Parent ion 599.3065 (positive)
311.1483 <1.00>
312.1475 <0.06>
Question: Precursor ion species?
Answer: [2M+Na]+
Question: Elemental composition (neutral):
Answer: C15H20N4O2
Question: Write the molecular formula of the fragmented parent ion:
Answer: C30H40N8NaO4+
Question: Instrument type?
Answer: Bruker timsTOF Pro 2
Question: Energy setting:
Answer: 20 eV
Question: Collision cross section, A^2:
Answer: 253.1
